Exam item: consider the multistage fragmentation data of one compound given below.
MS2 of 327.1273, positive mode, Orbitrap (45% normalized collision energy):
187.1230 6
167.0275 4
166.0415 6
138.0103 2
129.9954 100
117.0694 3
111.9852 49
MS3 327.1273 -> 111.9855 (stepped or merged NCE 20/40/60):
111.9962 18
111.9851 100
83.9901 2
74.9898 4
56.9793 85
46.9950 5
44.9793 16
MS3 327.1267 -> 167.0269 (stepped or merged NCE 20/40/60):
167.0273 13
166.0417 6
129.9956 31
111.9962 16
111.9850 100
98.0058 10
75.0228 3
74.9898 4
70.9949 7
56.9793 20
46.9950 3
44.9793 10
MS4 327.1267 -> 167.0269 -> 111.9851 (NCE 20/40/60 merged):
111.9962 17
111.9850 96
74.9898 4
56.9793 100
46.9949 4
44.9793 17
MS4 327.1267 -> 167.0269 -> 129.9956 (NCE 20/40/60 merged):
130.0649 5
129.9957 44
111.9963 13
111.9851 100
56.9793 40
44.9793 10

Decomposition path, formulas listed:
C17H19N4OS+ -(C13H17N3)-> C4H2NOS+
C17H19N4OS+ -(C10H12N2)-> C7H7N2OS+ -(C3H5N)-> C4H2NOS+
Q: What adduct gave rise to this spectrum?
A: [M+H]+
Q: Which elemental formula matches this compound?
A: C17H18N4OS
Q: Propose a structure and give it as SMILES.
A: CC(C)c1nc2ccccc2n1C1CN(C(=O)c2cscn2)C1
